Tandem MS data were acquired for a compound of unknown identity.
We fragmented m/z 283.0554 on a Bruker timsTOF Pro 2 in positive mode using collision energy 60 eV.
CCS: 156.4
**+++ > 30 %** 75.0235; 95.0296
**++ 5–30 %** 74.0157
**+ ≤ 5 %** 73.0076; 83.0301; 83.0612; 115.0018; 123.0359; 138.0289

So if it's [M+H]+, the molecule itself is 283.0554 - 1.0073 = 282.0481 Da.
Of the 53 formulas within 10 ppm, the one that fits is C12H11FN2O3S (+2.4 ppm, RDBE 8).
Major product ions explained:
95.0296 C6H4F+, loss of C6H8N2O3S
74.0157 C6H2+, loss of C6H10FN2O3S
Explained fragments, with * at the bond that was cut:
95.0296 *c1ccccc1F
74.0157 *c1ccccc1*
Note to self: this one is O=S(=O)(Cc1nc(C2CC2)no1)c1ccccc1F, C12H11FN2O3S.
